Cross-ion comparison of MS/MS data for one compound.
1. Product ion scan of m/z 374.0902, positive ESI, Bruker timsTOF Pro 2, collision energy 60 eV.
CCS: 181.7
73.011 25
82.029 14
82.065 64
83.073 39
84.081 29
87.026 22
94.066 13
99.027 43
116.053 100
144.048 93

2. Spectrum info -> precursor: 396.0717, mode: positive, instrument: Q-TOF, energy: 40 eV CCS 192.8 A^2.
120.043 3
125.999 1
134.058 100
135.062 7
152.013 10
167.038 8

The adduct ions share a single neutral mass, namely 373.0829 from 374.0902 as [M+H]+, 373.0825 from 396.0717 as [M+Na]+.
Formula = C14H14F3N5O2S
Fragments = from the [M+Na]+ precursor, 167.038 C6H7N4S+; 134.058 C6H9NNaO+
Smiles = O=C1NCCCCC1Sc1nnnn1-c1ccc(OC(F)(F)F)cc1
